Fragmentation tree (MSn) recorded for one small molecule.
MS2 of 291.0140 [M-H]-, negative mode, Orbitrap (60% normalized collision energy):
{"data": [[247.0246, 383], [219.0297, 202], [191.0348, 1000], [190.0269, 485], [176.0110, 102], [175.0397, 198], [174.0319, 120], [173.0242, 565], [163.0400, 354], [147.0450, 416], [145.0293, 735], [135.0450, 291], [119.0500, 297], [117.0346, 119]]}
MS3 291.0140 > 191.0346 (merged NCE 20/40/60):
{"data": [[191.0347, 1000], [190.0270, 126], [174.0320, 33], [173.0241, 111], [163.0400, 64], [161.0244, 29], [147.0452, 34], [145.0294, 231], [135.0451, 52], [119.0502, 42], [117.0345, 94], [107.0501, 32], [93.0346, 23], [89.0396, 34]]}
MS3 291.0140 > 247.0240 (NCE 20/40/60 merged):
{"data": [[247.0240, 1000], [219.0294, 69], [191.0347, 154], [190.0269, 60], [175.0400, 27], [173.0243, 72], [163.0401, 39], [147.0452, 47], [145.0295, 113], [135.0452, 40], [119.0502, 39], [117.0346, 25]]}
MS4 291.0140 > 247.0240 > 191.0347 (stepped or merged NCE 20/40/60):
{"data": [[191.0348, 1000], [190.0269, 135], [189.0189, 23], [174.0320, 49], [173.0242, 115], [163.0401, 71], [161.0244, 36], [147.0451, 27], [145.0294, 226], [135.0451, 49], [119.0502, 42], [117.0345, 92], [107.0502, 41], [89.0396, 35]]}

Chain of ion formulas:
C13H7O8- -(C3O4)-> C10H7O4-
C13H7O8- -(CO2)-> C12H7O6- -(C2O2)-> C10H7O4-
{"formula": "C13H8O8", "smiles": "O=C1CC(C(=O)O)c2c1oc(=O)c1cc(O)c(O)c(O)c21", "name": "(1S)-7,8,9-trihydroxy-3,5-dioxo-1,2-dihydrocyclopenta[c]isochromene-1-carboxylic acid"}
